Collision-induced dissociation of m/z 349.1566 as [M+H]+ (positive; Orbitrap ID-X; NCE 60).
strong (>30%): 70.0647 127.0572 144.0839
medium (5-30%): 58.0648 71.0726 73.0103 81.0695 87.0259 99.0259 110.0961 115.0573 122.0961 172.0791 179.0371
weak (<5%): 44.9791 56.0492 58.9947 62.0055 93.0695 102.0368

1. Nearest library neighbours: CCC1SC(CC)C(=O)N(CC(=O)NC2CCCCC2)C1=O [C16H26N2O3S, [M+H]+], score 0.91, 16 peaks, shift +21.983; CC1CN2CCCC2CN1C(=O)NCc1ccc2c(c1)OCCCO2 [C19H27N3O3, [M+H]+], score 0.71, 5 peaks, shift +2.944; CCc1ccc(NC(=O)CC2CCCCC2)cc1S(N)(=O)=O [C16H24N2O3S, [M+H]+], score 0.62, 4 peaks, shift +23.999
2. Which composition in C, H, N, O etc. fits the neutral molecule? C18H24N2O3S
3. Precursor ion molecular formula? C18H25N2O3S+
4. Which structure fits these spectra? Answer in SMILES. CCC1SC(CC)C(=O)N(CC(=O)Nc2cccc(C)c2C)C1=O
